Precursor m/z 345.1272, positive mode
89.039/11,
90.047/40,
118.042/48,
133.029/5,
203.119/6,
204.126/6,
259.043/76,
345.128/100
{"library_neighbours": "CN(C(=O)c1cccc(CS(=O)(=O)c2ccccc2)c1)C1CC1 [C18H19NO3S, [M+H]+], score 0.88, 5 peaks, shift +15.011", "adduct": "[M+H]+", "formula": "C18H20N2O3S", "fragments": "259.043 C14H11O3S+, 203.119 C12H15N2O+, 118.042 C8H6O+, 90.047 C7H6+, 89.039 C7H5+", "smiles": "NC1CCN(C(=O)c2cccc(CS(=O)(=O)c3ccccc3)c2)C1", "instrument": "Bruker timsTOF Pro 2", "collision_energy": "20/40/60 eV combined", "ccs": "181.1"}
